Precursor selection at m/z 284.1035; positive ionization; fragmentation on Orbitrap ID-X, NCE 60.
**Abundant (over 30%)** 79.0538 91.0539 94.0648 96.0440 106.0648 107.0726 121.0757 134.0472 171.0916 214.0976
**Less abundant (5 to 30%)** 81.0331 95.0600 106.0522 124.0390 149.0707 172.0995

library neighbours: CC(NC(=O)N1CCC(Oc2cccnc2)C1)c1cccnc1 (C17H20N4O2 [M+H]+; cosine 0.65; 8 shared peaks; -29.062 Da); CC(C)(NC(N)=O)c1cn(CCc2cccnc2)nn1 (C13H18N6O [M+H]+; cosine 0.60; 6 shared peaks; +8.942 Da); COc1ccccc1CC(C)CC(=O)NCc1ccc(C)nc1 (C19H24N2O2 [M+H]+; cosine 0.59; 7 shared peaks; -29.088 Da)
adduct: [M+H]+
neutral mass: 283.0957
formula: C15H13N3O3
precursor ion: C15H14N3O3+
fragments: 91.0539 C7H7+, 81.0331 C5H5O+, 79.0538 C6H7+
rdbe: 11
smiles: Cc1ccc(-n2c(-c3ccc(O)cc3O)n[nH]c2=O)cc1
